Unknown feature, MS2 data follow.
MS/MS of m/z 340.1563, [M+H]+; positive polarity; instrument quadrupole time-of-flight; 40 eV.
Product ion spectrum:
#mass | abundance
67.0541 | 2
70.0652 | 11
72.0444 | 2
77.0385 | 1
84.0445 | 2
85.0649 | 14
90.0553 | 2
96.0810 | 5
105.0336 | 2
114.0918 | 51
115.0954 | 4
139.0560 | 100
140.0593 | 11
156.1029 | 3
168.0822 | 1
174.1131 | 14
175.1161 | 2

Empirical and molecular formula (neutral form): C17H22FNO5
Structure, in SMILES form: COc1ccc(CC(=O)N(CCC(=O)O)CC2CCCO2)cc1F
